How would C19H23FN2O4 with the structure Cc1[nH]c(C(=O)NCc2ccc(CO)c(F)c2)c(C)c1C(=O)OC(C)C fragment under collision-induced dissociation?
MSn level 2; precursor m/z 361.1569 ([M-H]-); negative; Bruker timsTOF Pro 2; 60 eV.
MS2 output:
92.051,0.109 | 93.059,0.178 | 94.067,1.000 | 105.035,0.026 | 116.052,0.061
121.054,0.041 | 122.041,0.026 | 122.061,0.041 | 136.058,0.155 | 137.048,0.028
142.030,0.041 | 152.051,0.057 | 225.103,0.060 | 245.110,0.022 | 273.104,0.027
Ion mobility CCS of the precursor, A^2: 198.7
